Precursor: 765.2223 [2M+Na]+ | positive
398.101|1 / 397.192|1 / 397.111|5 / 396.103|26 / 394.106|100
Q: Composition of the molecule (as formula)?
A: C17H23Cl2N3O2
Q: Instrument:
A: Bruker timsTOF Pro 2
Q: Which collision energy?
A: 20 eV
Q: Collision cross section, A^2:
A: 264.0
